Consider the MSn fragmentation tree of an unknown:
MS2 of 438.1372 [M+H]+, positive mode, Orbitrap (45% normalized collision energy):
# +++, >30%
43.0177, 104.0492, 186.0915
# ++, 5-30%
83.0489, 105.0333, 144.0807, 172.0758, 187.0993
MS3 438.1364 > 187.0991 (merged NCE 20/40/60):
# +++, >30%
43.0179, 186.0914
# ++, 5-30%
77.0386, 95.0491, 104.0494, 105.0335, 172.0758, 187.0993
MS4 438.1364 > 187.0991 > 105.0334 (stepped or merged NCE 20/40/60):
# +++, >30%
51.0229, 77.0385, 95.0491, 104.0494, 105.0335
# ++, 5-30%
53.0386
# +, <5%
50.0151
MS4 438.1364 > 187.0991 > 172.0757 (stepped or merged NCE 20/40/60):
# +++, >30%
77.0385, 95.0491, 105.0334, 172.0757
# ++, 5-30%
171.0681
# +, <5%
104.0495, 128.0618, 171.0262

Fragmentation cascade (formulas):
C24H24NO5S+ -(C12H11O4S)-> C12H13NO+ -(CH3)-> C11H10NO+
{"formula": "C24H23NO5S", "class": "Organoheterocyclic compounds > Azoles > Oxazoles", "name": "Aleglitazar", "smiles": "COC(Cc1ccc(OCCc2nc(-c3ccccc3)oc2C)c2ccsc12)C(=O)O"}
